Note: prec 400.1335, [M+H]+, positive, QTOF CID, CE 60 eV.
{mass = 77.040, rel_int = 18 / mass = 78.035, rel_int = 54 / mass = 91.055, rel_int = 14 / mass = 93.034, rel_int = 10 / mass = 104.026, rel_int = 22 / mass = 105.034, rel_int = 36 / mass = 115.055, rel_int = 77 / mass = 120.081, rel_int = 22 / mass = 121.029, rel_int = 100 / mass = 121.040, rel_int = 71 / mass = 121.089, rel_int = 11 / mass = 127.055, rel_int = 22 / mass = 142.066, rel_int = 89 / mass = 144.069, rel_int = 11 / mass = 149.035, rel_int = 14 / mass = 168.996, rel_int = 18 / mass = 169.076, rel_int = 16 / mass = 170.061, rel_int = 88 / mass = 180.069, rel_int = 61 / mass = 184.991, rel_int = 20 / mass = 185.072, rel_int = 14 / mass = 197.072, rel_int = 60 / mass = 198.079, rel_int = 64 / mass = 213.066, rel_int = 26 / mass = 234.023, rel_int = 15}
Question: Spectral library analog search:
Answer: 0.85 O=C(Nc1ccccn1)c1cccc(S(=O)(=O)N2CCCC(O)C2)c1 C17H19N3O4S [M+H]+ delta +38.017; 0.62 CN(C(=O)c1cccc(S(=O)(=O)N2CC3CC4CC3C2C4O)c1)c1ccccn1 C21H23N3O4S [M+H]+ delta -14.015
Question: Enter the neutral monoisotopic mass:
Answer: 399.1253
Question: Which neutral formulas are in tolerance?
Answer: C15H24F2NO7P (+0.9 ppm), C20H21N3O4S (+2.4 ppm), C19H24Cl2FN3O (-4.6 ppm), C14H21ClF3N5O3 (-5.7 ppm), C25H21NO2S (-7.7 ppm); 147 CHNOPSFCl formulas within 10 ppm
Question: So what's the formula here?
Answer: C20H21N3O4S
Question: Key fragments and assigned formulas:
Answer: 197.072 C12H9N2O+, 121.040 C6H5N2O+, 78.035 C5H4N+
Question: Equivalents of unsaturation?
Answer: 12
Question: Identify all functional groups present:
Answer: amide; alcohol; sulfonamide; benzene ring; pyridine; pyrrolidine
Question: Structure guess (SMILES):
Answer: O=C(Nc1ccccn1)c1cccc(S(=O)(=O)N2CC3CC4CC3C2C4O)c1
